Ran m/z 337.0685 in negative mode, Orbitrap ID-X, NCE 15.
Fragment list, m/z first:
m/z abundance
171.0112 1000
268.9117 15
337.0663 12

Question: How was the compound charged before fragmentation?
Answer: [M-H]-
Question: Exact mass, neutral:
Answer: 338.0759
Question: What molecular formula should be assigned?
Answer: C15H18N2O3S2
Question: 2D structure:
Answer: CCc1ccc(C(C)=NNS(=O)(=O)c2ccc(OC)cc2)s1
